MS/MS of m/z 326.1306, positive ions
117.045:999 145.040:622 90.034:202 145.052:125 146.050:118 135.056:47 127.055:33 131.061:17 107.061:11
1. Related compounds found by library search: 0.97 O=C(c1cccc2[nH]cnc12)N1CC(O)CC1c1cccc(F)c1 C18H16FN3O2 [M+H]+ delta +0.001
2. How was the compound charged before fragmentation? [M+H]+
3. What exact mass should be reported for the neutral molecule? 325.1227
4. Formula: C18H16FN3O2
5. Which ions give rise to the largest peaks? 145.052 C9H7NO+
6. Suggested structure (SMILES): O=C(c1cccc2[nH]cnc12)N1CC(O)CC1c1ccc(F)cc1
7. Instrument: Bruker timsTOF Pro 2
8. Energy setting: 60 eV
9. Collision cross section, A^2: 174.4
